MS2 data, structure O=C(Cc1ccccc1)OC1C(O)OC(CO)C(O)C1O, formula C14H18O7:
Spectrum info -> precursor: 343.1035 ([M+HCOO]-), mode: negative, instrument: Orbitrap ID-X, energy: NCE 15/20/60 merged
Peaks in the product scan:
44.9979 [22]
59.0136 [33]
71.0136 [13]
91.0551 [13]
113.0244 [30]
117.0345 [24]
131.0502 [18]
135.0451 [19]
159.0450 [100]
161.0453 [13]
177.0555 [14]
189.0553 [42]
